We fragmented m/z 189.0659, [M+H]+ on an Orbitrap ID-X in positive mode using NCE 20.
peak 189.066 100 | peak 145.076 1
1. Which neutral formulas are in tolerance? C10H8N2O2 (+0.2 ppm), C7H12ClF3 (+3.5 ppm), C5H9ClN6 (+4.8 ppm); 4 CHNOPSFCl formulas within 5 ppm
2. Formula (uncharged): C10H8N2O2
3. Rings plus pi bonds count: 8
4. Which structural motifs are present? carboxylic acid, benzene ring, imidazole
5. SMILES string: O=C(O)c1ccc(-n2ccnc2)cc1
6. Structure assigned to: 4-(1H-Imidazol-1-yl)benzoic acid
